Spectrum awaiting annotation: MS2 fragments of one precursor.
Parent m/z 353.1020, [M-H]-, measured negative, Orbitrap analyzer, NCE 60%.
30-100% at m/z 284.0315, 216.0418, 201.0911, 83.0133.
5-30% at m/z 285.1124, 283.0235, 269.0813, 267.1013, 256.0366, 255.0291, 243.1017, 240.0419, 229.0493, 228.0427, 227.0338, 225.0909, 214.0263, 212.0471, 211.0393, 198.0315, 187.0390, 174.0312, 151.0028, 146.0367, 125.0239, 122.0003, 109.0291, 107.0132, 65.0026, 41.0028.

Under [M-H]-, neutral M equals 353.1020 + 1.0073 = 354.1093 Da.
Got 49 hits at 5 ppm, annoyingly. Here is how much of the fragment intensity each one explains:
C13H15FN6O5 +1.4 ppm, 87%
C10H16F2N6O6 -1.9 ppm, 89%
C18H20F2O3S -2.4 ppm, 99%
C20H18O6 -3.0 ppm, 99%
C11H20FN4O6P -3.3 ppm, 89%
Parsimony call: C20H18O6 (-3.0 ppm, RDBE 12) beats C18H20F2O3S, which covers the fragments equally but needs more heteroatom kinds.
The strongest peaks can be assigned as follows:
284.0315 C15H8O6-, loss of C5H9
283.0235 C15H7O6-, loss of C5H10
256.0366 C14H8O5-, loss of C6H9O
255.0291 C14H7O5-, loss of C6H10O
240.0419 C14H8O4-, loss of C6H9O2
151.0028 C7H3O4-, loss of C13H14O2; flavonoid A-ring RDA ion (1,3A-)
109.0291 C6H5O2-, loss of C14H12O4
107.0132 C6H3O2-, loss of C14H14O4
Structural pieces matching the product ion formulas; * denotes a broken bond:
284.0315 *c1c(O)ccc(-c2coc3cc(O)cc(O)c3c2=O)c1O
283.0235 *c1c(O)ccc(-c2coc3cc(O)cc(O)c3c2=O)c1O
109.0291 *c1ccc(O)c(*)c1O
107.0132 *c1ccc(O)c(*)c1O
Structural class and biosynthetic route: Shikimates and Phenylpropanoids > Isoflavonoids
The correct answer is Licoisoflavone A, C20H18O6, SMILES CC(C)=CCc1c(O)ccc(-c2coc3cc(O)cc(O)c3c2=O)c1O.
